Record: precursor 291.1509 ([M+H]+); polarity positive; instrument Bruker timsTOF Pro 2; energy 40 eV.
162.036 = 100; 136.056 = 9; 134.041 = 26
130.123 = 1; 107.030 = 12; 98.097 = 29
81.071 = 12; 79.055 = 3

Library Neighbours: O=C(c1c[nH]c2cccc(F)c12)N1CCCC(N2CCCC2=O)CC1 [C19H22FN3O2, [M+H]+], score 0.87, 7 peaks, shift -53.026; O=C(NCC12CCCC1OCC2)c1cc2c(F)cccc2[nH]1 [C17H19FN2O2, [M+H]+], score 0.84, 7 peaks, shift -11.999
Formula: C16H19FN2O2
Fragments: 162.036 C9H5FNO+, 136.056 C8H7FN+, 134.041 C8H5FN+, 98.097 C6H12N+, 81.071 C6H9+
Smiles: COC1CCCCC1NC(=O)c1cc2c(F)cccc2[nH]1
